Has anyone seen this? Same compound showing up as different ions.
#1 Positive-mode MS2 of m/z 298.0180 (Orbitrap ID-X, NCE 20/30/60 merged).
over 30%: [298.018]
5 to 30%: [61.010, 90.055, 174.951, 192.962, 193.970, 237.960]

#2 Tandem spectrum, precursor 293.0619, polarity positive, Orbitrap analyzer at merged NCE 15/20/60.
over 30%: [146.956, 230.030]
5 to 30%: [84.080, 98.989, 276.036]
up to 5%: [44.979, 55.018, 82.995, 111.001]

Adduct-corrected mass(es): 275.0288 from 298.0180 as [M+Na]+; 275.0281 from 293.0619 as [M+NH4]+.
Formula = C10H13NO4S2
Fragments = from the [M+Na]+ precursor, 237.960 C7H5NNaO3S2+, 193.970 C6H5NNaOS2+
Smiles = O=C(O)C1CCCCN1S(=O)(=O)c1cccs1
Name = 1-(thiophene-2-sulfonyl)piperidine-2-carboxylic acid
